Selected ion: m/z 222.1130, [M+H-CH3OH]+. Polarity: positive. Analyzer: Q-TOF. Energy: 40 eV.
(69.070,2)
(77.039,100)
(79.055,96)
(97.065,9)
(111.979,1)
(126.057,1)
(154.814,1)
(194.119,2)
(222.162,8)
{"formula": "C13H19NO4", "fragments": "97.065 C6H9O+; 79.055 C6H7+; 77.039 C6H5+", "smiles": "COC(=O)C1CCC1C(=O)NC1CC2CCC1O2", "name": "methyl 2-({7-oxabicyclo[2.2.1]heptan-2-yl}carbamoyl)cyclobutane-1-carboxylate"}
